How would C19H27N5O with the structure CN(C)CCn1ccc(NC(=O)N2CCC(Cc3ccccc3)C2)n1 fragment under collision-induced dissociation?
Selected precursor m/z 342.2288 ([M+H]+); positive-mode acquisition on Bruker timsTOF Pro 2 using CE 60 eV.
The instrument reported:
Tall, above 30% of base peak:
72.0816 [C4H10N+]
Medium, 5-30%:
70.0658 [C4H8N+], 91.0549 [C7H7+], 117.0703 [C9H9+]
